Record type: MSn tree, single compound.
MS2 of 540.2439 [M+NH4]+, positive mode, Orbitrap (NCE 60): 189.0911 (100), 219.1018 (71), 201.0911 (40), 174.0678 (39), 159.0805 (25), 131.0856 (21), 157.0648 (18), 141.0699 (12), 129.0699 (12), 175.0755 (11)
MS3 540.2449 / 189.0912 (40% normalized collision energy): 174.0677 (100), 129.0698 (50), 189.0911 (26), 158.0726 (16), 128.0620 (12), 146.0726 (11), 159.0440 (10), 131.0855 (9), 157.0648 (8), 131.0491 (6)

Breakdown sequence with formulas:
C26H38NO11+, minus C14H25NO9 gives C12H13O2+
1. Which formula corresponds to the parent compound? C26H34O11
2. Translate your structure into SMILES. COc1cc(C2c3cc(O)c(OC)cc3CC(CO)C2COC2OC(CO)C(O)C(O)C2O)ccc1O
3. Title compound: Isolariciresinol 9'-O-glucoside
